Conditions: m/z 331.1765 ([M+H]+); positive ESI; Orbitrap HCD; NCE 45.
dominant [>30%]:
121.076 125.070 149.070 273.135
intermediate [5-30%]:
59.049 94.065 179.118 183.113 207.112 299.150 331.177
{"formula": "C17H22N4O3", "smiles": "COCCOc1cc(CNC(=O)C2CCc3nc[nH]c3C2)ccn1"}
